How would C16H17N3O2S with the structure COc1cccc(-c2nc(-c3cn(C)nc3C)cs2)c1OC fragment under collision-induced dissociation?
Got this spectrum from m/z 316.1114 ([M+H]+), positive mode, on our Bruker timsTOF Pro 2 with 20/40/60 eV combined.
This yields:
316.1131(100) (C16H18N3O2S+)
301.0880(9) (C15H15N3O2S+)
300.0811(9) (C15H14N3O2S+)
286.0649(3) (C14H12N3O2S+)
283.0779(22) (C15H13N3OS+)
272.0860(5) (C14H14N3OS+)
271.0782(3)
266.0784(3)
258.0690(9) (C13H12N3OS+)
254.0759(2) (C14H12N3S+)
180.0604(3) (C8H10N3S+)
153.0485(6)
151.0335(27)
120.0680(3)
119.0613(6)
107.0610(2)
CCS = 170.7
